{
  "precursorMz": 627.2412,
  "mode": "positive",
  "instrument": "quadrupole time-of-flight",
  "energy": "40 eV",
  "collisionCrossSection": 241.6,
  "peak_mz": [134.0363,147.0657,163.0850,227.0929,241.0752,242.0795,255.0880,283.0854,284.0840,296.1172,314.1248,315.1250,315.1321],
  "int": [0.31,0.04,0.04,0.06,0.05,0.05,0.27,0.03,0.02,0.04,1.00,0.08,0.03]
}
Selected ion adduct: [2M+H]+
Theoretical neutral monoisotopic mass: 313.1175
Elemental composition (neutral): C15H15N5O3
Precursor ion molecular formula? C30H31N10O6+
Structural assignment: CNC(=O)COc1ccc(NC(=O)c2ccn(CC#N)n2)cc1
Assigned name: 1-(cyanomethyl)-N-{4-[(methylcarbamoyl)methoxy]phenyl}-1H-pyrazole-3-carboxamide
